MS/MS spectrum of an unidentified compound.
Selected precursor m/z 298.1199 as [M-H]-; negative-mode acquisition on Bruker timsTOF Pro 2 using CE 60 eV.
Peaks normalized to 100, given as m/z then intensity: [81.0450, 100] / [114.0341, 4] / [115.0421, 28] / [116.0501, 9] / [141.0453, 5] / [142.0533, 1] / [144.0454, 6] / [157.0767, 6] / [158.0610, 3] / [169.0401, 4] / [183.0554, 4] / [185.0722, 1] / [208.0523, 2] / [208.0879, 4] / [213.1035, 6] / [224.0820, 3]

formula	C16H17N3O3
smiles	C(=O)(c1cccc(-n2ccc(C)n2)c1)N1CCCC1C(=O)O
